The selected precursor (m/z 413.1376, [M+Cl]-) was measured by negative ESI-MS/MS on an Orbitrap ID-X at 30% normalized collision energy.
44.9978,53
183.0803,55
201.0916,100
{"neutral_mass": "378.1679", "candidate_formulas": "C20H26O7 (+0.9 ppm), C18H26ClF3N2O (-1.0 ppm), C18H28F2O4S (+1.5 ppm), C19H24F2N4S (-2.1 ppm); 46 CHNOPSFCl formulas within 5 ppm", "formula": "C20H26O7", "class": "Prenol lipids / Terpene lactones", "np_class": "Terpenoids > Sesquiterpenoids", "smiles": "C=C1C(=O)OC2C=C(CO)CCC=C(C=O)C(O)C(OC(=O)C(C)CC)C12"}
